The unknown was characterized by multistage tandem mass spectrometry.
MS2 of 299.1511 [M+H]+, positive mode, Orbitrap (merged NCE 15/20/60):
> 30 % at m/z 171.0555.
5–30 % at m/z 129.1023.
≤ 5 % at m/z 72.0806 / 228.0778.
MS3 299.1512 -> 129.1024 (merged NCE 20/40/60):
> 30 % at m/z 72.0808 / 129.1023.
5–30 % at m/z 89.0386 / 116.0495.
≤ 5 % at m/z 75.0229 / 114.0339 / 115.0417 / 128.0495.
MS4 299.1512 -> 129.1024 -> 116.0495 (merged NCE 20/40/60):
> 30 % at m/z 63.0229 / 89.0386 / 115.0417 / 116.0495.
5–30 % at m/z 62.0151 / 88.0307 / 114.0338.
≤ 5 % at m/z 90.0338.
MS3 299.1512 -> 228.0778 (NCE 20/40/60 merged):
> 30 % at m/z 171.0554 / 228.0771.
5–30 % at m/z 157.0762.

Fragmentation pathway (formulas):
C16H19N4O2+ -(C10H6N2O)-> C6H13N2O+
C16H19N4O2+ -(C4H9N)-> C12H10N3O2+
Q: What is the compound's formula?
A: C16H18N4O2
Q: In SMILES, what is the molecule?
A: O=C(NCC(=O)N1CCCC1)Nc1ccc2cnccc2c1
